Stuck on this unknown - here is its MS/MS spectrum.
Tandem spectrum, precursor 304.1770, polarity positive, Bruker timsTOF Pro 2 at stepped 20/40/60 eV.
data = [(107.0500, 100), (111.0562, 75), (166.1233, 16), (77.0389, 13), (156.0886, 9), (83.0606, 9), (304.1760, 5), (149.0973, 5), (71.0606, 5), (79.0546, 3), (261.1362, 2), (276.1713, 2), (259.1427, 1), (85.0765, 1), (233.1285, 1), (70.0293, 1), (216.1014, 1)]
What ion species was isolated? [M+H]+. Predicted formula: C15H21N5O2. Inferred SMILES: CC(CCc1ccc(O)cc1)NC(=O)c1cn(CCN)nn1.
